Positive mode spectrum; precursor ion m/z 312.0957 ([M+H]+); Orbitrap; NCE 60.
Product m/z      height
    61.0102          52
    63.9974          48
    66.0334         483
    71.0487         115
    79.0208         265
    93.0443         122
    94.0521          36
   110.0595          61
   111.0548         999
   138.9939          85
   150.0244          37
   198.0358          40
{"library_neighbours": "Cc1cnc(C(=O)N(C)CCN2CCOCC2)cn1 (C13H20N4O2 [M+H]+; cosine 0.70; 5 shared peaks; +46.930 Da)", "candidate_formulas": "C14H12F3N3O2 (+0.8 ppm), C9H15F6N3S (-2.1 ppm), C11H16ClF6N (+2.8 ppm), C12H17N5OS2 (+3.1 ppm); 27 CHNOPSFCl formulas within 5 ppm", "formula": "C14H12F3N3O2", "groups": "amide; methoxy; benzene ring; trifluoromethyl", "smiles": "c1ncc(C)nc1C(=O)Nc1cc(C(F)(F)F)ccc1OC"}
